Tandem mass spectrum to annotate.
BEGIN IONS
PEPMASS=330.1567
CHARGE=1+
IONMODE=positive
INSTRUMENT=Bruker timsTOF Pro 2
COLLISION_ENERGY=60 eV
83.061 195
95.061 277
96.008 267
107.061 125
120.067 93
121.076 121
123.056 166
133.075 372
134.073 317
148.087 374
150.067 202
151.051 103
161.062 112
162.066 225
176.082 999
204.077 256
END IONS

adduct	[M+H]+
formula	C16H19N5O3
rdbe	10
groups	amide, lactam, imidazole
smiles	Cn1ccnc1C1C(NC(=O)c2ccon2)CCC(=O)N1C1CC1
name	N-[(2R,3R)-1-cyclopropyl-2-(1-methyl-1H-imidazol-2-yl)-6-oxopiperidin-3-yl]-1,2-oxazole-3-carboxamide
